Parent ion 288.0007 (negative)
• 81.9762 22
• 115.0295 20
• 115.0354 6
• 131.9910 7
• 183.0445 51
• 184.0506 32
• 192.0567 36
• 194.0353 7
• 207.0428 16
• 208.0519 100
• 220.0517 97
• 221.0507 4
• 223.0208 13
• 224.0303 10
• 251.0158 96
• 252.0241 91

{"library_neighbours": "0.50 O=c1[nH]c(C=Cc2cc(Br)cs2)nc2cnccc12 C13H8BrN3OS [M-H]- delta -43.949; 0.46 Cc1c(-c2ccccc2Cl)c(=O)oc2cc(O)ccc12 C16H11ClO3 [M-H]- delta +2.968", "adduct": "[M-H]-", "neutral_mass": "289.0077", "formula": "C13H8ClN3OS", "fragments": "252.0241 C13H6N3OS-, 224.0303 C12H6N3S-", "neutral_losses": "ClH (hydrogen chloride) to 252.0241", "groups": "pyridine, thiophene, pyrimidine, aryl chloride", "smiles": "c1(C=Cc2ccc(Cl)s2)nc2cnccc2c(=O)[nH]1", "instrument": "Bruker timsTOF Pro 2", "collision_energy": "40 eV", "ccs": "164.7"}
